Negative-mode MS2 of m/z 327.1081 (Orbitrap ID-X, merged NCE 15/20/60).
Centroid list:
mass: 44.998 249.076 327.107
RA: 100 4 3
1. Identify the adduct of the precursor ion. [M+HCOO]-
2. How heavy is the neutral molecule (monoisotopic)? 282.1103
3. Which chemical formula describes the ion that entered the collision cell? C15H19O8-
4. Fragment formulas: 44.998 CHO2-
5. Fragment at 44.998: CHO2-
6. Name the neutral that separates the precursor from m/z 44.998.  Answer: C14H18O6
7. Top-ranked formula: C14H18O6
8. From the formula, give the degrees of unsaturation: 6
9. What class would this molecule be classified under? Organic oxygen compounds > Organooxygen compounds > Carbohydrates and carbohydrate conjugates
10. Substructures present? ester; alcohol; methoxy; benzene ring
11. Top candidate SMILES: COC(=O)CC(O)C1OC(c2ccccc2)C(O)C1O
12. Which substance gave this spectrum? methyl 3-(3,4-dihydroxy-5-phenyloxolan-2-yl)-3-hydroxypropanoate
